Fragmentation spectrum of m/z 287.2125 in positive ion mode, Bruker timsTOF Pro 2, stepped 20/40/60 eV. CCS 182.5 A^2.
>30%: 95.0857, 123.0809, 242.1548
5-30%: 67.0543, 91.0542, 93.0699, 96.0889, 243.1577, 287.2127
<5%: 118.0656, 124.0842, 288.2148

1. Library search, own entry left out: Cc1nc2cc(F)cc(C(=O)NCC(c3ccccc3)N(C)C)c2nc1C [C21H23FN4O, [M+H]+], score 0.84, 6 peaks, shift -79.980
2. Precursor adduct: [M+H]+
3. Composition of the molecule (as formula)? C18H26N2O
4. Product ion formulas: 242.1548 C16H20NO+; 123.0809 C8H11O+; 95.0857 C7H11+; 91.0542 C7H7+; 67.0543 C5H7+
5. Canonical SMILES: CN(C)Cc1ccc(CNC(=O)C23CCCCC2C3)cc1
6. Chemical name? N-({4-[(dimethylamino)methyl]phenyl}methyl)bicyclo[4.1.0]heptane-1-carboxamide
